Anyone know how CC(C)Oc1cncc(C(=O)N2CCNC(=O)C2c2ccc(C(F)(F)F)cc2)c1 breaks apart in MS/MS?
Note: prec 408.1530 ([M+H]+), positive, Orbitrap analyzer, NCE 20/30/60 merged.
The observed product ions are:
s 30-100%:
122.023 165.066
m 5-30%:
94.028 95.036 112.039 346.099 366.105 408.153
